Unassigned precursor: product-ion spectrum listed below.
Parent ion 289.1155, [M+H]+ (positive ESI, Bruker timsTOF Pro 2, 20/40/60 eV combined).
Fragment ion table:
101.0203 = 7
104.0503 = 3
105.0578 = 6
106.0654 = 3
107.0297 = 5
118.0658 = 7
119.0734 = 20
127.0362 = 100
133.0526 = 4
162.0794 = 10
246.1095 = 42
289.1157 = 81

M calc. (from [M+H]+): 289.1155 - 1.0073 = 288.1082 Da
Within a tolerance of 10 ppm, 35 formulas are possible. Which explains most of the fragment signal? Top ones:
C13H15F3N2O2 -1.2 ppm, 80%
C11H20N4OS2 +1.3 ppm, 94%
C16H14F2N2O +2.8 ppm, 100%
C8H13FN8O3 -4.3 ppm, 76%
C13H18F2N2OS -8.9 ppm, 80%
Discriminating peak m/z 107.0297: C16H14F2N2O explains as C7H4F+; C11H20N4OS2 has no candidate.
In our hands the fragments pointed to C16H14F2N2O: +2.8 ppm, RDBE 10.
Working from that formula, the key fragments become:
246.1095 C15H14F2N+, loss of isocyanic acid (CHNO)
162.0794 C9H10N2O+, loss of C7H5F2
133.0526 C8H7NO+, loss of C8H8F2N
127.0362 C7H5F2+, loss of C9H10N2O
119.0734 C8H9N+, loss of C8H6F2NO
107.0297 C7H4F+, loss of C9H11FN2O
105.0578 C7H7N+, loss of C9H8F2NO
The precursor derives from 7-{[(3,5-difluorophenyl)methyl]amino}-1,2,3,4-tetrahydroisoquinolin-1-one (C16H14F2N2O), SMILES O=C1NCCc2ccc(NCc3cc(F)cc(F)c3)cc21.
